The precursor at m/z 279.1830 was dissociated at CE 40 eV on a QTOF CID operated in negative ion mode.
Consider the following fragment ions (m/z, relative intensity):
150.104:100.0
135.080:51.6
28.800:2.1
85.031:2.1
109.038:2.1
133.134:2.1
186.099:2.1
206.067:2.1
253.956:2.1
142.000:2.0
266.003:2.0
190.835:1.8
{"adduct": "[M-H]-", "formula": "C14H24N4O2", "fragments": "150.104 C8H12N3-", "smiles": "CCC(COC)NC(=O)Nc1cnc(C(C)(C)C)nc1", "name": "1-(2-tert-butylpyrimidin-5-yl)-3-(1-methoxybutan-2-yl)urea"}
